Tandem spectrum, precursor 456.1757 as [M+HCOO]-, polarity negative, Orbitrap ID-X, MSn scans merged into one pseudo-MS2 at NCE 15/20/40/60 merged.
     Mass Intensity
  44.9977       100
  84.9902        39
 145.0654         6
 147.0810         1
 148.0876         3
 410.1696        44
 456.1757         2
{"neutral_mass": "411.1770", "formula": "C20H24F3N3O3", "fragments": "410.1696 C20H23F3N3O3-, 145.0654 C10H9O-, 84.9902 CF3O-", "smiles": "n1(C)ncc(CCC(=O)NC2(c3cccc(OC(F)(F)F)c3)CCOCC2)c1C"}
